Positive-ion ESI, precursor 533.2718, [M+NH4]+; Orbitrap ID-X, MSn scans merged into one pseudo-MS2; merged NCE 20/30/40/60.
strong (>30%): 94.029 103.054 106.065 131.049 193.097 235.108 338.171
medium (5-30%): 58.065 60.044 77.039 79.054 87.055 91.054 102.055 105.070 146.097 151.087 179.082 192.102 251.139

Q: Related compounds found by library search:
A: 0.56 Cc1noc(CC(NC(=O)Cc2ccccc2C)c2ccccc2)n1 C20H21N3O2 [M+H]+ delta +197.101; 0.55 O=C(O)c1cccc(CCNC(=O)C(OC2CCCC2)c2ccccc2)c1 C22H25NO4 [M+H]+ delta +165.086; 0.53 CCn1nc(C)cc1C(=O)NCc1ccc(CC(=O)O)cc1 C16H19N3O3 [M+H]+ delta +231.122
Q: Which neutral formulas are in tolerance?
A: C25H33N5O7 (0.0 ppm), C21H29F4N9O2 (-0.1 ppm), C19H40ClFN7O2PS (+1.0 ppm), C27H38N3O3PS (+1.6 ppm), C22H40Cl2F5NO2 (+4.6 ppm); 123 CHNOPSFCl formulas within 5 ppm
Q: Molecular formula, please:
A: C25H33N5O7
Q: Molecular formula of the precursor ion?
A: C25H37N6O7+
Q: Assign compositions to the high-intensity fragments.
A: 338.171 C16H24N3O5+, 131.049 C9H7O+, 103.054 C8H7+
Q: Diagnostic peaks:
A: 91.054 = benzyl/tropylium; 77.039 = phenyl
Q: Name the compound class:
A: Hybrid peptides
Q: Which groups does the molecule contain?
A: carboxylic acid; amide; alcohol; benzene ring
Q: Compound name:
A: Asterinin D
Q: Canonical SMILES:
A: CCC(NC(=O)CC(NC(=O)C(CO)NC(=O)C(CC)NC(=O)c1ccc[nH]1)c1ccccc1)C(=O)O
